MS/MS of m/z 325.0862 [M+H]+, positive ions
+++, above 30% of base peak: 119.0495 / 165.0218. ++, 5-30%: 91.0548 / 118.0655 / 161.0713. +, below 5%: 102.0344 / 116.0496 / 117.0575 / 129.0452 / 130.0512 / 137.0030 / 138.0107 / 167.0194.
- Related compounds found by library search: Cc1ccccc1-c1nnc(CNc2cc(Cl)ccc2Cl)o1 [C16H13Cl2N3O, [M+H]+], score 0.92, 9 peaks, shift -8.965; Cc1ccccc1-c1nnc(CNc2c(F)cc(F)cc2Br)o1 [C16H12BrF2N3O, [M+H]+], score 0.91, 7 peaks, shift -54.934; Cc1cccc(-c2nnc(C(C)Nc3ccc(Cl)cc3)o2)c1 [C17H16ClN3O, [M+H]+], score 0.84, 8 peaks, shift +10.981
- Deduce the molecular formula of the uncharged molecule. C17H13ClN4O
- Which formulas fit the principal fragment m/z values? 165.0218 C8H6ClN2+; 161.0713 C9H9N2O+; 130.0512 C8H6N2+; 91.0548 C7H7+
- Degree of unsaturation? 13
- Resolved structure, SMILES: Cc1ccccc1-c1nnc(CNc2ccc(Cl)c(C#N)c2)o1
- MS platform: Bruker timsTOF Pro 2
- Energy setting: 40 eV
- Collision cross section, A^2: 178.2
